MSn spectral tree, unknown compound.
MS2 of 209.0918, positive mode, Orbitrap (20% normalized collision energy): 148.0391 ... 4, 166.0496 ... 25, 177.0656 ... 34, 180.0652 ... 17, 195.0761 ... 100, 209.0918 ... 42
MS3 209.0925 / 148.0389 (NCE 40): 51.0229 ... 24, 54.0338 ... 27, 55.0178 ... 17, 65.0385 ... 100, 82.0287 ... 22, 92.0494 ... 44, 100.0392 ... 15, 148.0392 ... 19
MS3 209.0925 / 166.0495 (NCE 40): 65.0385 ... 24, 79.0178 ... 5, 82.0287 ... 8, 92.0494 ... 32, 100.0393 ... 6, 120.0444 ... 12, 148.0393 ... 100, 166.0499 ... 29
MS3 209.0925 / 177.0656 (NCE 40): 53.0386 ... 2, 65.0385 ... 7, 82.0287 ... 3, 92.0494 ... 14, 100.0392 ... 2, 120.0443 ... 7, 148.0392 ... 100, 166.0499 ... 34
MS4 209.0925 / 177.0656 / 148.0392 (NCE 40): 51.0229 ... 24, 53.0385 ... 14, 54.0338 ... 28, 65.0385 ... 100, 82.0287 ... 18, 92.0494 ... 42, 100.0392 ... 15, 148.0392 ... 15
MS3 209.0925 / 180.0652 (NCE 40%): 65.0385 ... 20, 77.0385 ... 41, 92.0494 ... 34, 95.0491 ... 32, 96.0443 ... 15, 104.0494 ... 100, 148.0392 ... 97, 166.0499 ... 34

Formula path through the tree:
C10H13N2O3+, minus C2H7NO gives C8H6NO2+
C10H13N2O3+, minus C2H5N gives C8H8NO3+
C10H13N2O3+, minus CH4O gives C9H9N2O2+, minus CH3N gives C8H6NO2+
C10H13N2O3+, minus CH3N gives C9H10NO3+
What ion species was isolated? [M+H]+
What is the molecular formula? C10H12N2O3
Structure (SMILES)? COC(=O)c1c[nH]c2c(c1=O)CNCC2
